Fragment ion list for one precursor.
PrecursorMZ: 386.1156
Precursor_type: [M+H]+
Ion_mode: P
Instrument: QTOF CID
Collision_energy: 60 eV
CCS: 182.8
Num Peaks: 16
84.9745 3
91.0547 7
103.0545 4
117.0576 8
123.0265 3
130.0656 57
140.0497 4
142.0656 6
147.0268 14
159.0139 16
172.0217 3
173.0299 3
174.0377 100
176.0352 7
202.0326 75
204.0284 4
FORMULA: C17H18F3N3O2S
GROUPS: amide, benzene ring, thiazole, trifluoromethyl
SMILES: C(N(CC(=O)N(C)C)C(=O)c1csc(-c2ccc(C)cc2)n1)C(F)(F)F
NAME: N,N-dimethyl-2-{1-[2-(4-methylphenyl)-1,3-thiazol-4-yl]-N-(2,2,2-trifluoroethyl)formamido}acetamide
